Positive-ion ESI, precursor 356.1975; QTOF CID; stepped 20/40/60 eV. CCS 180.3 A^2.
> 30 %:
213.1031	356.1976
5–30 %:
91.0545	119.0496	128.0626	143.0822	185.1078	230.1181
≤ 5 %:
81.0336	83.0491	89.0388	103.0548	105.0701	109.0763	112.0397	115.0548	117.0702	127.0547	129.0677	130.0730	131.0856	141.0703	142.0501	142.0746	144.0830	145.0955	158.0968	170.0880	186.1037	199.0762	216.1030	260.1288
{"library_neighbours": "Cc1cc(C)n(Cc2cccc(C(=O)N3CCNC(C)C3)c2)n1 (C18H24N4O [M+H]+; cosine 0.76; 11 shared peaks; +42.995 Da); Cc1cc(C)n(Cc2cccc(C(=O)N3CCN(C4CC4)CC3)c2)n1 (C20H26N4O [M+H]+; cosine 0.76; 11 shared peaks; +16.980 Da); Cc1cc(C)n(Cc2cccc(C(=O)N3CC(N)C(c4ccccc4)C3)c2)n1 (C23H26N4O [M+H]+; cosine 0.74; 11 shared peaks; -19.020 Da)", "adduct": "[M+H]+", "formula": "C20H25N3O3", "diagnostic_ions": "91.0545 = benzyl/tropylium", "groups": "amide; benzene ring; morpholine; pyrazole", "smiles": "Cc1cc(C)n(Cc2cccc(C(=O)N3CCOCC34CCOC4)c2)n1"}
